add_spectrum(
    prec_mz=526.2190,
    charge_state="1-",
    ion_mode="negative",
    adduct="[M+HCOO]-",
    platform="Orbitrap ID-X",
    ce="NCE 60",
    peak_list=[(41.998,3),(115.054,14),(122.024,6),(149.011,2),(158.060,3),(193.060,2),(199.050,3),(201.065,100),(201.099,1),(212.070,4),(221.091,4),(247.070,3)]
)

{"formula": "C26H31N3O6", "class": "Amino acids, peptides, and analogues", "smiles": "CC(NC(=O)C1Cc2ccccc2CN1C(=O)OC(C)(C)C)C(=O)Nc1ccc2c(c1)OCCO2"}
